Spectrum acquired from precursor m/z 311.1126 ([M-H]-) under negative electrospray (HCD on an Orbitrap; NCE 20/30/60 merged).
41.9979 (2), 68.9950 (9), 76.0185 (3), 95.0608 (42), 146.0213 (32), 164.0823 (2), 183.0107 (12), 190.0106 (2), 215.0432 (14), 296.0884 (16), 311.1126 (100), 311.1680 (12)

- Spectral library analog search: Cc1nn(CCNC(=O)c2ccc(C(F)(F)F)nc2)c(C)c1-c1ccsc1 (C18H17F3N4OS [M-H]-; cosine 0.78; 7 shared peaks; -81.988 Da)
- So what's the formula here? C14H15F3N4O
- Label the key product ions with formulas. 296.0884 C13H11F3N4O-, 215.0432 C9H6F3N2O-, 146.0213 C6H3F3N-, 95.0608 C5H7N2-, 76.0185 C5H2N-, 68.9950 CF3-
- Identify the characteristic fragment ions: 41.9979 = cyanate
- SMILES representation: Cc1c(C(=O)NC(C)c2ccc(C(F)(F)F)nc2)cnn1C
